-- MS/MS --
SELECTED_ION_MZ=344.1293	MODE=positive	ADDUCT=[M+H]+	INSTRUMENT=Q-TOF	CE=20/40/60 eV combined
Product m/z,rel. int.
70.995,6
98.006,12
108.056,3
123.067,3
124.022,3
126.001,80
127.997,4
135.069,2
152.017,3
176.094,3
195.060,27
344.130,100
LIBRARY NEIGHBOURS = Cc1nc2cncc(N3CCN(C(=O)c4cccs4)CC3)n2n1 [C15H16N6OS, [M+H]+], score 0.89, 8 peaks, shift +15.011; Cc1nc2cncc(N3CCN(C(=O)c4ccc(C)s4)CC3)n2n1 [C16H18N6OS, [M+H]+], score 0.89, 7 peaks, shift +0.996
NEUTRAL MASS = 343.1215
FORMULA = C15H17N7OS
PRECURSOR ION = C15H18N7OS+
NAME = 1-(4-methyl-1,3-thiazole-5-carbonyl)-4-{2-methyl-[1,2,4]triazolo[1,5-a]pyrazin-5-yl}piperazine
SMILES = Cc1nc2cncc(N3CCN(C(=O)c4scnc4C)CC3)n2n1
